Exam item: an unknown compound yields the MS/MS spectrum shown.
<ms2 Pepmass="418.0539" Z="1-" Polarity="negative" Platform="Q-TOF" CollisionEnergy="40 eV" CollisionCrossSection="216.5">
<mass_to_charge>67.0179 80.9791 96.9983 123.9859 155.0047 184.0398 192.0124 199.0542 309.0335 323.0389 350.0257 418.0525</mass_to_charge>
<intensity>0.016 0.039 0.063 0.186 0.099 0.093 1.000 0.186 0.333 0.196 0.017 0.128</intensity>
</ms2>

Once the [M-H]- adduct is accounted for, M = 418.0539 + 1.0073 = 419.0612 Da.
Candidates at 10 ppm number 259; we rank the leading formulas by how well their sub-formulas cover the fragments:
C16H11F2N7O3S -0.1 ppm, 100%
C13H16Cl2FN9S +0.3 ppm, 100%
C12H16F3N3O8S +0.4 ppm, 100%
C21H20Cl2NO2P +0.7 ppm, 100%
C18H17N3O5S2 +0.5 ppm, 99%
Fragment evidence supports C18H17N3O5S2 and C16H11F2N7O3S equally; accepted formula C18H17N3O5S2 at +0.5 ppm with RDBE 12.
Top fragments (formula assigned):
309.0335 C16H9N2O3S-, loss of C2H7NO2S
199.0542 C8H11N2O2S-, loss of C10H5NO3S
192.0124 C9H6NO2S-, loss of C9H10N2O3S
155.0047 C6H5NO2S-, loss of C12H11N2O3S
123.9859 C5H2NOS-, loss of C13H14N2O4S
80.9791 C4HS-, loss of C14H15N3O5S
The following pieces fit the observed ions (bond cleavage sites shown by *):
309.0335 *c1cccc(NC(=O)c2ccc(NC(=O)c3ccco3)s2)c1
199.0542 *Nc1cccc(S(=O)(=O)N(C)C)c1
192.0124 *c1ccc(NC(=O)c2ccco2)s1
155.0047 *Nc1cccc(S(*)(=O)=O)c1
Name: N-(5-{[3-(dimethylsulfamoyl)phenyl]carbamoyl}thiophen-2-yl)furan-2-carboxamide; Formula: C18H17N3O5S2; SMILES: CN(C)S(=O)(=O)c1cccc(NC(=O)c2ccc(NC(=O)c3ccco3)s2)c1
